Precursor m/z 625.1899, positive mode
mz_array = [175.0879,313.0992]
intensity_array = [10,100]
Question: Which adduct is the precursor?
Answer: [2M+H]+
Question: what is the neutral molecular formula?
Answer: C17H13FN2O3
Question: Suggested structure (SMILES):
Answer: O=C(NCc1cc(=O)[nH]c2ccccc12)c1c(O)cccc1F
Question: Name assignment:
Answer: 2-fluoro-6-hydroxy-N-[(2-oxo-1,2-dihydroquinolin-4-yl)methyl]benzamide
Question: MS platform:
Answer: Bruker timsTOF Pro 2
Question: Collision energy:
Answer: 40 eV
Question: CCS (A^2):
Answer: 223.6
